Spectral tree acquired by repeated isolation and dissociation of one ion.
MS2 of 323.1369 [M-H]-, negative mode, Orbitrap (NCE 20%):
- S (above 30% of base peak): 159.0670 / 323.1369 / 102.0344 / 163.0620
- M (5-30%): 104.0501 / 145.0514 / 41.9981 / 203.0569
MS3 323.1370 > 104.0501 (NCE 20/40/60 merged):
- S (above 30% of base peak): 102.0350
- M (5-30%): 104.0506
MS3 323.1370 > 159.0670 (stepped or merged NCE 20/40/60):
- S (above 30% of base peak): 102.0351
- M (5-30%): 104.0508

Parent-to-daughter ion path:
C15H15N8O- -(C7H8N4O)-> C8H7N4-
Question: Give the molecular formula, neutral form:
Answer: C15H16N8O
Question: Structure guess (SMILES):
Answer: c1ccc(-c2nnn(CC(=O)NC3CCc4ncnn4C3)n2)cc1
